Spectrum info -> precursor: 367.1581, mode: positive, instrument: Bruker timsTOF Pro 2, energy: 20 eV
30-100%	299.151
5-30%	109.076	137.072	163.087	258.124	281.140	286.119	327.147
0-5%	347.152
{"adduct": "[M+H]+", "formula": "C17H20F2N4O3", "smiles": "CNC(=O)COc1cccc(NC(=O)Cc2c(C)nn(C(F)F)c2C)c1"}
